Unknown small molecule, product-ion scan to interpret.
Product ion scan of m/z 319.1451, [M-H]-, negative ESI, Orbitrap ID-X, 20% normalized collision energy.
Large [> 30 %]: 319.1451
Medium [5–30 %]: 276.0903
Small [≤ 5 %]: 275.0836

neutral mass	320.1525
formula	C20H20N2O2
rdbe	12
name	4-isopropoxy-N-(2-methylquinolin-5-yl)benzamide
smiles	Cc1ccc2c(NC(=O)c3ccc(OC(C)C)cc3)cccc2n1
